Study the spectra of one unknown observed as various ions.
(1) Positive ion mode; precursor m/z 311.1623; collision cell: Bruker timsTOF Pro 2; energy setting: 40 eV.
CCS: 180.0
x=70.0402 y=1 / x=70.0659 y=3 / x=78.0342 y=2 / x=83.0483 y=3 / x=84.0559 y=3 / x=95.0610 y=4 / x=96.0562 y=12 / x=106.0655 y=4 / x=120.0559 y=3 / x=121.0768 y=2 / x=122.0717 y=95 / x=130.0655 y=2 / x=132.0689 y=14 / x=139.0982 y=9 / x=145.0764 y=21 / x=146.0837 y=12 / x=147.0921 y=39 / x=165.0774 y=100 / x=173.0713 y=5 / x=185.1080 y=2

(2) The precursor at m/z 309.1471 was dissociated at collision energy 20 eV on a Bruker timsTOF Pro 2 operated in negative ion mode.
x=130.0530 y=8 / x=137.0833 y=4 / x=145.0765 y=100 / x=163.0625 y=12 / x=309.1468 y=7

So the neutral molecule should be 310.1550 from 311.1623 as [M+H]+; 310.1544 from 309.1471 as [M-H]-.
Question: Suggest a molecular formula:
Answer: C16H18N6O
Question: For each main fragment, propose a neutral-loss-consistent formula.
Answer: from the [M+H]+ precursor, 165.0774 C7H9N4O+, 147.0921 C9H11N2+, 145.0764 C9H9N2+, 132.0689 C8H8N2+, 122.0717 C6H8N3+
Question: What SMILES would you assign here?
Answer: Cn1ccc2ccc(NC(=O)NC3CCc4ncnn4C3)cc21
